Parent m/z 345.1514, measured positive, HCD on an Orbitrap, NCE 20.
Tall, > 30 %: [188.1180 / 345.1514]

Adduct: [M+H]+
Formula: C18H18F2N4O
Rdbe: 11
Groups: amide, benzene ring, pyridine, imidazole, aryl fluoride
Smiles: CCCn1c(CCNC(=O)c2cc(F)cc(F)c2)nc2cccnc21
Name: 3,5-DIFLUORO-N-(2-{3-PROPYL-3H-IMIDAZO[4,5-B]PYRIDIN-2-YL}ETHYL)BENZAMIDE
